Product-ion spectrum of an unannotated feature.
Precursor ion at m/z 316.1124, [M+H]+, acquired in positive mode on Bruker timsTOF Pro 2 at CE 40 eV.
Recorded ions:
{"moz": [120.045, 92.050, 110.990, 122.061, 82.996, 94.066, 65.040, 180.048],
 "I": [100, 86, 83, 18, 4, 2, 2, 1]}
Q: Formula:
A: C16H17N3O2S
Q: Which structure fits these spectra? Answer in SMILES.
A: Cc1ncccc1C(=O)N1CCN(C(=O)c2ccsc2)CC1
